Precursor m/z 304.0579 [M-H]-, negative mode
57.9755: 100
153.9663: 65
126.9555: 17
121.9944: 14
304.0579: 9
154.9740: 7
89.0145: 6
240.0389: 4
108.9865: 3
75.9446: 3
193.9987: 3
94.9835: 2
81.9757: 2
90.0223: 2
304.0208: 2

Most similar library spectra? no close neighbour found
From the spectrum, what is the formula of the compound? C14H15N3OS2
Assign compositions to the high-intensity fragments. 154.9740 C5H3N2S2-; 153.9663 C5H2N2S2-; 121.9944 C5H2N2S-
Suggested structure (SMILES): COc1c(C)cnc(CSc2nc3sccc3[nH]2)c1C
Instrument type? Orbitrap ID-X, MSn scans merged into one pseudo-MS2
CE: merged NCE 20/30/40/60
